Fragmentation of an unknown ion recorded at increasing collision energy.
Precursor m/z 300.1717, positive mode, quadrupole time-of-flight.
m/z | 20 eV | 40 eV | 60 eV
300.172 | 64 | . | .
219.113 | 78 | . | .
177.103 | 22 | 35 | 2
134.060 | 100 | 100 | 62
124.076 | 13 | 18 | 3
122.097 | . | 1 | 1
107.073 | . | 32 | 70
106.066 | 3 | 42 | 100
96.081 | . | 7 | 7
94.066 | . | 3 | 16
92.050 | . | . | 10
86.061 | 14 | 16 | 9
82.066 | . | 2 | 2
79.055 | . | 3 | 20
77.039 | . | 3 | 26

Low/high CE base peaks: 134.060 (C8H8NO+) / 106.066 (C7H8N+).
Which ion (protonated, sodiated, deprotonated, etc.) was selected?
[M+H]+
Major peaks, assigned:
219.113 C12H15N2O2+, 177.103 C10H13N2O+, 134.060 C8H8NO+, 124.076 C7H10NO+, 107.073 C7H9N+, 106.066 C7H8N+, 94.066 C6H8N+, 92.050 C6H6N+
Suggest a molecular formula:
C17H21N3O2
Putative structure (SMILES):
C1(c2cccn2C)COCCN1C(=O)Cc1ccc(C)nc1
Which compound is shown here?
1-[3-(1-methyl-1H-pyrrol-2-yl)morpholin-4-yl]-2-(6-methylpyridin-3-yl)ethan-1-one
